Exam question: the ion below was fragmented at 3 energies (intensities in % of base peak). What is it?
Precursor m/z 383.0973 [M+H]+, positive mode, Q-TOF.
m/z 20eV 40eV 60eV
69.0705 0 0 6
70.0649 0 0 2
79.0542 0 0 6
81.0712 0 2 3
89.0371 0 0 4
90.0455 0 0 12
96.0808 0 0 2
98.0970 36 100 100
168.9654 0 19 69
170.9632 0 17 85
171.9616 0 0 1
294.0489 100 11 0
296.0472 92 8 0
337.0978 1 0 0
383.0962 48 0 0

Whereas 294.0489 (C14H17BrNO+) is the most intense fragment under gentle conditions, 98.0970 (C6H12N+) prevails under harsh ones.
1. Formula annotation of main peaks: 294.0489 C14H17BrNO+; 168.9654 C7H6Br+; 98.0970 C6H12N+; 90.0455 C7H6+
2. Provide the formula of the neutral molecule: C17H23BrN2O3
3. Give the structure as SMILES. CN(CC(=O)O)C1CCCN(C(=O)Cc2ccccc2Br)CC1
